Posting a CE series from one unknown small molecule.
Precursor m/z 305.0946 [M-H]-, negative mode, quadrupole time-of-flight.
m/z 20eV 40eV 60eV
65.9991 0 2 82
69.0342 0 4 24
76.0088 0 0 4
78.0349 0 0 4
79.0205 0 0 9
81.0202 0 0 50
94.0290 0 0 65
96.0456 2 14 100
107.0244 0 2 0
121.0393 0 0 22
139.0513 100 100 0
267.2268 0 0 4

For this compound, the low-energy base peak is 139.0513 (C6H7N2O2-) and the high-energy base peak is 96.0456 (C5H6NO-).
1. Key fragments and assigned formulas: 139.0513 C6H7N2O2-, 121.0393 C6H5N2O-, 96.0456 C5H6NO-, 94.0290 C5H4NO-, 65.9991 C3NO-
2. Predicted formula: C15H15FN2O4
3. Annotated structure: Cc1noc(C)c1C(=O)NCC(C(=O)O)c1ccc(F)cc1
